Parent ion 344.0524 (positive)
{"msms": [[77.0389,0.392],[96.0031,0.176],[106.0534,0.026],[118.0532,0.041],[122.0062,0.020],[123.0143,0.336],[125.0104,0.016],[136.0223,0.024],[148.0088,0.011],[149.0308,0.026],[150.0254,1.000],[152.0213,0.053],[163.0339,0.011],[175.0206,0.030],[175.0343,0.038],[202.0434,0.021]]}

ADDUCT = [M+H]+
FORMULA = C16H13N3O2S2
DIAGNOSTIC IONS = 77.0389 = phenyl
SMILES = N#CCCN(c1nc2ccccc2s1)S(=O)(=O)c1ccccc1
INSTRUMENT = Bruker timsTOF Pro 2
COLLISION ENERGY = 60 eV
CCS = 172.3
